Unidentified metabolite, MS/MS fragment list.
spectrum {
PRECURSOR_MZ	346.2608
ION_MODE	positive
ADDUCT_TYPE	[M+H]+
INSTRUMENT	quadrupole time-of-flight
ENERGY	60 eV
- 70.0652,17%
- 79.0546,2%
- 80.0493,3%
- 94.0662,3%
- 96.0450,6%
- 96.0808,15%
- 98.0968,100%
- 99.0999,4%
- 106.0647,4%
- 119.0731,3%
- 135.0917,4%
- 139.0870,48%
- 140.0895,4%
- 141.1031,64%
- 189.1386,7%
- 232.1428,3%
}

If [M+H]+ is correct, the neutral compound is 346.2608 - 1.0073 = 345.2535 Da.
Candidates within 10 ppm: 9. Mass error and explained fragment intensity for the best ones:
C16H32FN5O2 -1.4 ppm, 91%
C19H31N5O +1.9 ppm, 95%
C17H36N3O2P -2.9 ppm, 91%
C18H36ClN3O -3.4 ppm, 68%
C16H35N5OS -7.8 ppm, 88%
The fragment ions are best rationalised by C19H31N5O (delta +1.9 ppm, RDBE 7).
With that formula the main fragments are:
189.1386 C12H17N2+, loss of C7H15N3O
141.1031 C7H13N2O+, loss of C12H19N3
139.0870 C7H11N2O+, loss of C12H21N3
98.0968 C6H12N+, loss of C13H20N4O
96.0808 C6H10N+, loss of C13H22N4O
96.0450 C5H6NO+, loss of C14H26N4
70.0652 C4H8N+, loss of C15H24N4O
Pretty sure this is C(=O)(NC1CCN(C)CC1)NC1CCN(CCc2ccncc2)CC1 - formula checks out as C19H31N5O.
